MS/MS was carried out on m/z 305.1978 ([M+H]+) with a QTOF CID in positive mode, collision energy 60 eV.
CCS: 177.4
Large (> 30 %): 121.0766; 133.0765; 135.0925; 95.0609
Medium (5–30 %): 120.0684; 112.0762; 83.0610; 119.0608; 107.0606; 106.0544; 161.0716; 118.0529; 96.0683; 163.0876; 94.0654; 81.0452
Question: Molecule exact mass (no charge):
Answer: 304.1899
Question: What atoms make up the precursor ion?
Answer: C16H25N4O2+
Question: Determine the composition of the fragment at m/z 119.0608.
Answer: C7H7N2+
Question: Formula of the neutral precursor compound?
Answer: C16H24N4O2
Question: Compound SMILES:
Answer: CCC=CCNC(=O)C1CCC(=O)N(C)C1c1nccn1C
